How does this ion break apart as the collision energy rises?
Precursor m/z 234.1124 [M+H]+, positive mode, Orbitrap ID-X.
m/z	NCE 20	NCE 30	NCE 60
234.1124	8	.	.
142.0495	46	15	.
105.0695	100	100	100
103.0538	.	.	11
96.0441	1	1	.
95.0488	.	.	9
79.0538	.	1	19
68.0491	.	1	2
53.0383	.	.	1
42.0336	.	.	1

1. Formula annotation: C13H15NO3
2. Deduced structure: Cc1ccc(CN2CC(C(=O)O)CC2=O)cc1
